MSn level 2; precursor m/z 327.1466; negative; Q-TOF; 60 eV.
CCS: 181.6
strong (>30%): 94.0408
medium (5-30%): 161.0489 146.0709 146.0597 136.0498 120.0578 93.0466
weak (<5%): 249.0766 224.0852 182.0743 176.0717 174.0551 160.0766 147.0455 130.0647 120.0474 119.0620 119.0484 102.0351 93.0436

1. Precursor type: [M-H]-
2. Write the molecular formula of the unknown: C17H20N4O3
3. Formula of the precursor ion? C17H19N4O3-
4. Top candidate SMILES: O=C(NC1CCOCC1Nc1ccncn1)c1cccc(CO)c1
